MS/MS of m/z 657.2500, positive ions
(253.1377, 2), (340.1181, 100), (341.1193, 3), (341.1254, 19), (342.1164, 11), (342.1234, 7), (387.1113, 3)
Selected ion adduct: [2M+Na]+. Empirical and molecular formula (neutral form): C15H19N5OS. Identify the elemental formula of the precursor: C30H38N10NaO2S2+. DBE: 9. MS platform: Bruker timsTOF Pro 2. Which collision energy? 40 eV. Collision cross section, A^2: 252.0.
